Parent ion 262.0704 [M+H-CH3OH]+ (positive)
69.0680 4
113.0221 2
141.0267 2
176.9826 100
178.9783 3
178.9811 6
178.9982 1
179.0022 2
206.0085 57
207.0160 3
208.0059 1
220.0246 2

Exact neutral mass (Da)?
293.0897
Which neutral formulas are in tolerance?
C12H17F2NO3S (-1.3 ppm), C7H18ClF2N5OS (+1.6 ppm), C10H11F4N5O (-2.2 ppm), C7H12F5N5O2 (-6.1 ppm), C10H14F3N5S (-9.8 ppm); 37 CHNOPSFCl formulas within 10 ppm
Which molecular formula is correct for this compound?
C12H17F2NO3S
Best-matching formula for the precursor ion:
C11H14F2NO2S+
Which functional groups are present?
methoxy; sulfonamide; benzene ring; aryl fluoride
Which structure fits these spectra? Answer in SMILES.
COC(CNS(=O)(=O)c1cccc(F)c1F)C(C)C
Instrument:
Bruker timsTOF Pro 2
CE:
20 eV
CCS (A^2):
151.3
